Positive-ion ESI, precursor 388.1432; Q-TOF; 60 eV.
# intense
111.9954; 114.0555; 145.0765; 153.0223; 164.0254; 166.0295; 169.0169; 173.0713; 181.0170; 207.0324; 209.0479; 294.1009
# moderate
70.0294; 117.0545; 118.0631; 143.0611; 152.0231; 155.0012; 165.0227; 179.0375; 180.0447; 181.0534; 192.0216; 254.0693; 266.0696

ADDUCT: [M+H]+
FORMULA: C20H22ClN3O3
SMILES: O=C(c1cnc(N2CCC(Oc3ccccc3)C2)c(Cl)c1)N1CCOCC1
